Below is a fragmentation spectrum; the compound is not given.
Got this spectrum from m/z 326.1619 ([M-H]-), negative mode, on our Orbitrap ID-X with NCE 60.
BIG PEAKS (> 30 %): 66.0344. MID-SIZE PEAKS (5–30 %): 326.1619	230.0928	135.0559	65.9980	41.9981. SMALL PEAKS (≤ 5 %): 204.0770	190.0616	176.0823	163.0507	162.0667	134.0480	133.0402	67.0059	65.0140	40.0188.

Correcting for [M-H]-, the parent compound comes out at 326.1619 + 1.0073 = 327.1692 Da.
Mass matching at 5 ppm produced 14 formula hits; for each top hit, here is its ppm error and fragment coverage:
C9H25N7O4S +0.9 ppm, 76%
C17H21N5O2 -1.1 ppm, 100%
C12H21F4N5O +2.9 ppm, 88%
C16H25NO6 +3.0 ppm, 73%
C14H22FN5O3 -4.6 ppm, 91%
C17H21N5O2 accounts for the largest share of fragment intensity and is selected (-1.1 ppm, RDBE 10).
Interpretation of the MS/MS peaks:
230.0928 C12H12N3O2-, loss of C5H8N2
135.0559 C7H7N2O-, loss of C10H13N3O
66.0344 C4H4N-, loss of C13H16N4O2
41.9981 CNO-, loss of C16H20N4O; cyanate
Assign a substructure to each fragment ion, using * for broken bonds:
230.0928 *C1CCN(C(=O)c2cc(=O)[nH]c(C3CC3)n2)C1
135.0559 *c1cc(=O)[nH]c(C2CC2)n1
66.0344 *C1CCN(*)C1
Pretty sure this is C1(Cc2cnn(C)c2)CCN(C(=O)c2cc(=O)[nH]c(C3CC3)n2)C1 - formula checks out as C17H21N5O2.
